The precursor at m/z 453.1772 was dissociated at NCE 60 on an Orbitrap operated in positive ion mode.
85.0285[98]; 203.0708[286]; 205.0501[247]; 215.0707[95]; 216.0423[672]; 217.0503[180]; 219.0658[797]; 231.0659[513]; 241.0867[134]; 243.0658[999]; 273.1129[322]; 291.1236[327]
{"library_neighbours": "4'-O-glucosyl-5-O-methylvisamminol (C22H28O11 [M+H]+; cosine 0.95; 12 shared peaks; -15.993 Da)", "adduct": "[M+H]+", "neutral_mass": "452.1682", "candidate_formulas": "C15H32Cl2F2N6OS (-0.9 ppm), C15H28N6O8S (+2.2 ppm), C11H27F3N10O2S2 (-2.8 ppm), C22H28O10 (+3.7 ppm), C12H31F2N8O2PS2 (-3.9 ppm); 124 CHNOPSFCl formulas within 5 ppm", "formula": "C22H28O10", "fragments": "243.0658 C14H11O4+; 219.0658 C12H11O4+; 216.0423 C12H8O4+", "class": "Organoheterocyclic compounds > Benzopyrans > 1-benzopyrans", "name": "5-O-Methylvisammioside", "smiles": "COc1c2c(cc3oc(C)cc(=O)c13)OC(C(C)(C)OC1OC(CO)C(O)C(O)C1O)C2"}
